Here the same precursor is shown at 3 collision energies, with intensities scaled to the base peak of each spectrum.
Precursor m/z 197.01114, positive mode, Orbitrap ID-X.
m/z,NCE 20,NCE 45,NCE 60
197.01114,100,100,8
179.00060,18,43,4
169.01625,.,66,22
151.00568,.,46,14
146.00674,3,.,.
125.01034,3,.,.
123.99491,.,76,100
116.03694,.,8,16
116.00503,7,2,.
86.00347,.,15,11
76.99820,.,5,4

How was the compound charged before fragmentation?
[M+H]+
Chemical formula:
C8H5ClN2O2
Structure, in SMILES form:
O=C(O)c1ncn2cc(Cl)ccc12
Record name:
6-Chloroimidazo[1,5-a]pyridine-1-carboxylic acid
